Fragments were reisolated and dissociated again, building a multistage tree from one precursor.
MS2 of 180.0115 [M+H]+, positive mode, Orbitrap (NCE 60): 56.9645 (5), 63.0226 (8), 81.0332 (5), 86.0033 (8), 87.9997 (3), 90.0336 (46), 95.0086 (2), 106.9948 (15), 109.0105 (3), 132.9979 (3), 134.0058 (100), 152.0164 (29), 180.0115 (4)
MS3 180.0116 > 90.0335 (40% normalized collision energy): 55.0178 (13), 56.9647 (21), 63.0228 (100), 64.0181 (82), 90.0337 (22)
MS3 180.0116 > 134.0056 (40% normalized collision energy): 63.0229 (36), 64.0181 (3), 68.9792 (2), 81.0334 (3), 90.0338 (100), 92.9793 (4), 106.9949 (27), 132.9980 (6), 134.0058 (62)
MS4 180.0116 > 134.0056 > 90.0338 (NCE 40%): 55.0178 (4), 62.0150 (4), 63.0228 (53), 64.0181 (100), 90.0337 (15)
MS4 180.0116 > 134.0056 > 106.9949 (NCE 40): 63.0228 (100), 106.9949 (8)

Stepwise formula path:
C8H6NO2S+ -(CH2O2)-> C7H4NS+ -(CS)-> C6H4N+
C8H6NO2S+ -(CH2O2)-> C7H4NS+ -(CHN)-> C6H3S+
FORMULA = C8H5NO2S
SMILES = O=C(O)c1nc2ccccc2s1
NAME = Benzothiazole-2-carboxylic acid
